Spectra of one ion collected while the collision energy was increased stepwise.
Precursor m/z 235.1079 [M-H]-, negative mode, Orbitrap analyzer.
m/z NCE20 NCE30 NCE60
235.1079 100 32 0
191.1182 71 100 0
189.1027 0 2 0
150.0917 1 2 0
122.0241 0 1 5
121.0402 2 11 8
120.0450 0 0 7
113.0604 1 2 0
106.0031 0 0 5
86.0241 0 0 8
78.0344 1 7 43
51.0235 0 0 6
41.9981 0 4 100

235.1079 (C12H15N2O3-) rules the low-energy spectrum, and 41.9981 (CNO-) rules the high-energy one.
What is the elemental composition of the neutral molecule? C12H16N2O3. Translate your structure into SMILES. CC(C)C(C)(NC(=O)c1cccnc1)C(=O)O.
